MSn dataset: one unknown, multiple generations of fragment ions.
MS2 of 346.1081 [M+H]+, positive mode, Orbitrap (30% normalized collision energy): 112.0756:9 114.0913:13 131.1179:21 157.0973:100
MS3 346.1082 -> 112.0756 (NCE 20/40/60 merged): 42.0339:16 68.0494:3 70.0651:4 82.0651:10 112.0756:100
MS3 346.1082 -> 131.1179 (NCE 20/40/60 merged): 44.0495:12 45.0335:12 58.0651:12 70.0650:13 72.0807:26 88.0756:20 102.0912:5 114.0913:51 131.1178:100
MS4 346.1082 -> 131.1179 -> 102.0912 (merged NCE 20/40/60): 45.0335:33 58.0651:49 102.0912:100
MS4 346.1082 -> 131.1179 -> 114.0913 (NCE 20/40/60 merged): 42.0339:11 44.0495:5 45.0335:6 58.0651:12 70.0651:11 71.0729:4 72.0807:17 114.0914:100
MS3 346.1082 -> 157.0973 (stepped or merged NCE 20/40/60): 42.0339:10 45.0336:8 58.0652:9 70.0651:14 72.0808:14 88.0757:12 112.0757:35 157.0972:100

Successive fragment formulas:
C15H22Cl2N3O2+ -(C9H12Cl2N2O)-> C6H10NO+
C15H22Cl2N3O2+ -(C9H7Cl2NO)-> C6H15N2O+ -(CH3N)-> C5H12NO+
C15H22Cl2N3O2+ -(C9H7Cl2NO)-> C6H15N2O+ -(H3N)-> C6H12NO+
C15H22Cl2N3O2+ -(C8H9Cl2N)-> C7H13N2O2+
FORMULA: C15H21Cl2N3O2
SMILES: CN1CCOC(CNC(=O)NCCc2cc(Cl)cc(Cl)c2)C1
